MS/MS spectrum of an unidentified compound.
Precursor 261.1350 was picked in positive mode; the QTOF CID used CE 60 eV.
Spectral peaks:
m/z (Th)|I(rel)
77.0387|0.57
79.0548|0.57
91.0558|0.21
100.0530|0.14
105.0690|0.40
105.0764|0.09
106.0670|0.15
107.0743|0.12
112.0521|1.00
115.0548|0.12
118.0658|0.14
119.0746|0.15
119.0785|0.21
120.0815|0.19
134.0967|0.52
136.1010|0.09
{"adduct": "[M+H]+", "formula": "C13H16N4O2", "smiles": "Cc1ccc(NC(=O)Cn2ncn(C)c2=O)c(C)c1"}
